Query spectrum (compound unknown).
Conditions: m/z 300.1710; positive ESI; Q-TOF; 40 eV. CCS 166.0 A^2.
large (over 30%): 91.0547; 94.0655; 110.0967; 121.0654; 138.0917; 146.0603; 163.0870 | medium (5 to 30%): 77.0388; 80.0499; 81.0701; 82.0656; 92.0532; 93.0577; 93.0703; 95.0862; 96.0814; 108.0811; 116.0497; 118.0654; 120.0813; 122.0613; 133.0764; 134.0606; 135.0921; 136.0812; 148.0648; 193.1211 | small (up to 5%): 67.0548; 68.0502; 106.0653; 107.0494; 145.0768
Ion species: [M+H]+
So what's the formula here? C17H21N3O2
Any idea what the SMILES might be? Cc1ccccc1OCc1noc(C2CC3CCC2NC3)n1
